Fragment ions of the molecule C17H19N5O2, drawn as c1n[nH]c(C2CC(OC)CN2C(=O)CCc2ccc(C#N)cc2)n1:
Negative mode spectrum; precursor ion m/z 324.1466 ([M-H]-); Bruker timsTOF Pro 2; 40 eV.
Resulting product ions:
167.094 : 1000 <C7H11N4O->, 135.067 : 535 <C6H7N4->, 108.056 : 325 <C5H6N3->, 133.052 : 91 <C6H5N4->, 118.041 : 79 <C6H4N3->, 130.065 : 61 <C9H8N->, 128.051 : 36 <C9H6N->, 106.041 : 33 <C5H4N3->
